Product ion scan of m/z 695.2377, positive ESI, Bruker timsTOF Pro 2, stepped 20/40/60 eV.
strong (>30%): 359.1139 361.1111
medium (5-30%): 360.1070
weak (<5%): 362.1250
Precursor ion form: [2M+Na]+. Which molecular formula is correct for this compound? C17H21ClN2O3.
